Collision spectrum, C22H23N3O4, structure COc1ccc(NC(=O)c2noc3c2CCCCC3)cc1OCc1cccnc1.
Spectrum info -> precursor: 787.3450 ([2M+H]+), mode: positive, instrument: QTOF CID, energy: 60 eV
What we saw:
m/z 92.0504, rel 11
m/z 257.0915, rel 15
m/z 287.1058, rel 16
m/z 394.1751, rel 100
